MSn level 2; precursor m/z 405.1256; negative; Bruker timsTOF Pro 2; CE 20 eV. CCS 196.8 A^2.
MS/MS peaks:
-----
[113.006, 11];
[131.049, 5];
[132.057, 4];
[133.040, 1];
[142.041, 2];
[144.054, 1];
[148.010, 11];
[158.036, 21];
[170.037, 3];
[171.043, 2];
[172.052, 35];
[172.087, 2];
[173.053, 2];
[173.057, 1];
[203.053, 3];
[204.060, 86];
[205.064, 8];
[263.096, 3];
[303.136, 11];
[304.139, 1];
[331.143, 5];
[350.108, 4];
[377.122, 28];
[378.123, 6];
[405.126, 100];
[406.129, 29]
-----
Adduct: [M-H]-
Formula: C19H18N8OS
Smiles: Cc1ccc(-n2c(C)nnc2SCC(=O)Nc2ccc(-n3cnnn3)cc2)cc1
